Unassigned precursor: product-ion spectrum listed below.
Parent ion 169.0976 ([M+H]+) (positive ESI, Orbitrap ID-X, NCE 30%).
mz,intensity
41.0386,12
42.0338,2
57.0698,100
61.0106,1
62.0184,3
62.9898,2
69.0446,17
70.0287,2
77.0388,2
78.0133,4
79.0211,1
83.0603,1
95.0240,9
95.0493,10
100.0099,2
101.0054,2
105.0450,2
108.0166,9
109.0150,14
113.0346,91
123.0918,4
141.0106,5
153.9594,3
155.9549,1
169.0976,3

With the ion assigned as [M+H]+, the free molecule has mass 169.0976 - 1.0073 = 168.0903.
5 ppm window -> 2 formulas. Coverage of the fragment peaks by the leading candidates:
C8H12N2O2 +2.7 ppm, 84%
C5H13FN2O3 -4.1 ppm, 34%
C8H12N2O2 explains m/z 123.0918 as C7H11N2+, a fragment for which C5H13FN2O3 has no subformula.
The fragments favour C8H12N2O2 (+2.7 ppm; RDBE 4).
Fragment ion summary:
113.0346 C4H5N2O2+, loss of butene (C4H8)
95.0240 C4H3N2O+, loss of C4H10O
69.0446 C3H5N2+, loss of C5H8O2
57.0698 C4H9+, loss of C4H4N2O2; butyl cation
41.0386 C3H5+, loss of C5H8N2O2
Assign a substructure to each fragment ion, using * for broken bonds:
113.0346 *n1cc(C(=O)O)cn1
95.0240 *C(=O)c1cnn(*)c1
69.0446 *c1cnn(*)c1
57.0698 *CC(C)C
The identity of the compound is CC(C)Cn1cc(C(=O)O)cn1, formula C8H12N2O2.
